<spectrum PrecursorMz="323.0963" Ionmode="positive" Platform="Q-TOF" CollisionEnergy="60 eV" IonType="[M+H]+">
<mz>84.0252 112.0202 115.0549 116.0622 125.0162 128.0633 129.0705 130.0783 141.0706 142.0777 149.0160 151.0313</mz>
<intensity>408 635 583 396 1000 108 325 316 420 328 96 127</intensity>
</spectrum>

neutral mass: 322.0884
precursor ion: C16H17ClFN2O2+
formula: C16H16ClFN2O2
rdbe: 9
groups: amide, alcohol, benzene ring, pyrrolidine, aryl fluoride, aryl chloride
smiles: c1(C2CN(C(=O)c3cc(F)c[nH]3)CC2CO)ccc(Cl)cc1
